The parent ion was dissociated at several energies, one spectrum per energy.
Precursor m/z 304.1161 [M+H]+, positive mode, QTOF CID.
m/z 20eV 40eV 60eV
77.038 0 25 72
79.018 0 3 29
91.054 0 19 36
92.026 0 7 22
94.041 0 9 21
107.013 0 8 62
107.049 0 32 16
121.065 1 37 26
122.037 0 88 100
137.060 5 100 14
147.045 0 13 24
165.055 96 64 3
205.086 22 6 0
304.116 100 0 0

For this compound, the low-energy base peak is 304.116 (C14H17F3NO3+) and the high-energy base peak is 122.037 (C7H6O2+).
fragments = 205.086 C12H13O3+, 165.055 C9H9O3+, 147.045 C9H7O2+, 137.060 C8H9O2+, 122.037 C7H6O2+, 121.065 C8H9O+, 107.049 C7H7O+, 94.041 C6H6O+
formula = C14H16F3NO3
smiles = C=CCN(CC(F)(F)F)C(=O)c1cc(OC)cc(OC)c1
